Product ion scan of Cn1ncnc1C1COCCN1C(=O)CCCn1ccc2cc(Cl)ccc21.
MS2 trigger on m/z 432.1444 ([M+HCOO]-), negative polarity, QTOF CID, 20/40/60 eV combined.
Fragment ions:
{114.0338, 96} = C8H4N-
{150.0111, 999} = C8H5ClN-
{186.0812, 83}
{236.0500, 636}
{386.1402, 225} = C19H21ClN5O2-
{432.1456, 297}
